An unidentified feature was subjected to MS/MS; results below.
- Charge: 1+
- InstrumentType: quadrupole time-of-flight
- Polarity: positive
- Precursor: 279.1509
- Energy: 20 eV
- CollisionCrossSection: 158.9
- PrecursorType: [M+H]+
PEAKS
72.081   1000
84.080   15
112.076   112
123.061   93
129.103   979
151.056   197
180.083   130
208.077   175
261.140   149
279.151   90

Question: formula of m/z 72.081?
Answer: C4H10N+
Question: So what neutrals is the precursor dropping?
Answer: H2O (water) to 261.140, C4H9N (pyrrolidine) to 208.077
Question: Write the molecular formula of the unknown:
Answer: C15H19FN2O2
Question: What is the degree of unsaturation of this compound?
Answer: 7
Question: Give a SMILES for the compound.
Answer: O=C(CCc1cccc(F)c1)NCC(=O)N1CCCC1
